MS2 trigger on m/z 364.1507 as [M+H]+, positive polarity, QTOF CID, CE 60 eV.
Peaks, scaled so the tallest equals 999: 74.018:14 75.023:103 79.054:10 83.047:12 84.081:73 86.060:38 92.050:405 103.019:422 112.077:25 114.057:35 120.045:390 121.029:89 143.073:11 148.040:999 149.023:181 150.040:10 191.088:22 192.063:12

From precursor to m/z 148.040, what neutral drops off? C9H16N2O4. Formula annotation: C17H21N3O6. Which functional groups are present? carboxylic acid; amide; benzene ring; morpholine. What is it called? 2-(N-{[4-(3-carbamoylbenzoyl)morpholin-2-yl]methyl}acetamido)acetic acid. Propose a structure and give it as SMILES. C1COC(CN(CC(=O)O)C(C)=O)CN1C(=O)c1cccc(C(N)=O)c1.
